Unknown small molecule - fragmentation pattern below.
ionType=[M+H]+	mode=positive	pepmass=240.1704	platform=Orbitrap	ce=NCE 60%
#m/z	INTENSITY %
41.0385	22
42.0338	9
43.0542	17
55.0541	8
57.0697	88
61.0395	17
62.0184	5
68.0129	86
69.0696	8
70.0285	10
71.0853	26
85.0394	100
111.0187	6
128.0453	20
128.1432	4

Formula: C12H21N3O2
Smiles: CCCCCCCCNc1cc(=O)[nH]c(=O)[nH]1
